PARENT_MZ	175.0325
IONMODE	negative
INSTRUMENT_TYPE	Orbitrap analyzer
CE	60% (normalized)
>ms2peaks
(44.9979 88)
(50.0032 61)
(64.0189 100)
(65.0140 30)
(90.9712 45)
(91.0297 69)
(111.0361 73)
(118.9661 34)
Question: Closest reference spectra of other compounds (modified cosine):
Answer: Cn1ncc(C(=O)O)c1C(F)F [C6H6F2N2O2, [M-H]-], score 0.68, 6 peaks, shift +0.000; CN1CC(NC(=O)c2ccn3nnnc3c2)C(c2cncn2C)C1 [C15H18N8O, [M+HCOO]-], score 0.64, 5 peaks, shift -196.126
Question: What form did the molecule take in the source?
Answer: [M-H]-
Question: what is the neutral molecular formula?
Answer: C6H6F2N2O2
Question: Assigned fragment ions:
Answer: 111.0361 C5H4FN2-; 91.0297 C5H3N2-; 65.0140 C3HN2-; 64.0189 C4H2N-; 50.0032 C3N-; 44.9979 CHO2-
Question: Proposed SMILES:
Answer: O=C(O)Cn1ccc(C(F)F)n1
